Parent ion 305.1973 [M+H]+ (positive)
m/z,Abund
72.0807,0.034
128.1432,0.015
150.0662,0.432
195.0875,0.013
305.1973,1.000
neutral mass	304.1899
formula	C16H24N4O2
precursor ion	C16H25N4O2+
fragments	150.0662 C7H8N3O+, 72.0807 C4H10N+
smiles	CNc1ccc(NC(=O)C(=O)NC2CCCC(C)C2C)cn1
instrument	Orbitrap ID-X
collision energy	20% (normalized)
